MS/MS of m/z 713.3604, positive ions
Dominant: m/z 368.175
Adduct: [2M+Na]+
Neutral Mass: 345.1853
Formula: C19H24FN3O2
Rdbe: 9
Instrument: Bruker timsTOF Pro 2
Collision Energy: 40 eV
Ccs: 270.7
